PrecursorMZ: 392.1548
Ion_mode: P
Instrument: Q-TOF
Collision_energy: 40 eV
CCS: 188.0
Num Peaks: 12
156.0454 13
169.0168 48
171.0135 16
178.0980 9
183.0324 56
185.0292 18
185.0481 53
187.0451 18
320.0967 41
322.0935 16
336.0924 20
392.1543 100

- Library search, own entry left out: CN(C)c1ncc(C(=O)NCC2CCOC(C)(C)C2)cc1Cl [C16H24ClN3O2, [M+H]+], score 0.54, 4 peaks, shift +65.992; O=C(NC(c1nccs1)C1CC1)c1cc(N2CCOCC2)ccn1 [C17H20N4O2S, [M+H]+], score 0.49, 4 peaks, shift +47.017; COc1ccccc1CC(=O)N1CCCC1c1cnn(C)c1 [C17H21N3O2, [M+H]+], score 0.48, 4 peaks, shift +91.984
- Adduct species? [M+H]+
- Which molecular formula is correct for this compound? C20H23ClFN3O2
- Give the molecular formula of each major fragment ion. 336.0924 C16H16ClFN3O2+; 320.0967 C16H16ClFN3O+; 185.0481 C8H10ClN2O+; 183.0324 C8H8ClN2O+; 178.0980 C9H12N3O+; 169.0168 C7H6ClN2O+
- SMILES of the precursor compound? CN(C)c1ncc(C(=O)N2CC(c3cccc(F)c3)OCC2(C)C)cc1Cl
